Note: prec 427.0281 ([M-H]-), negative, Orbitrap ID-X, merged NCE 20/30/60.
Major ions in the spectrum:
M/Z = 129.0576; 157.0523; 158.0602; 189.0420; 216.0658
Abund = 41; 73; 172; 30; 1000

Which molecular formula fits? C20H17BrN2O4
Tentative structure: COC(=O)c1cc(OCC(=O)Nc2ccc(Br)cc2)c2cc(C)ccc2n1
